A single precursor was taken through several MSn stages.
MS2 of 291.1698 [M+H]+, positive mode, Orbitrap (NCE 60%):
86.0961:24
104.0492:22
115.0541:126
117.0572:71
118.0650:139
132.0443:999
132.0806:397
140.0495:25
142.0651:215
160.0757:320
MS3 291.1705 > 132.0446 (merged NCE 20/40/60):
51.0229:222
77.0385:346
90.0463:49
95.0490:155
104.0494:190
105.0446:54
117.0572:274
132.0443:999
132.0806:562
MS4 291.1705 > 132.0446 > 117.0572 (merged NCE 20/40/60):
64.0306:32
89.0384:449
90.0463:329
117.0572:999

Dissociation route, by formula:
C16H23N2O3+ -(C8H17NO2)-> C8H6NO+
Predicted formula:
C16H22N2O3
Proposed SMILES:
CCC(C)C(NC(=O)N1CCCc2ccccc21)C(=O)O
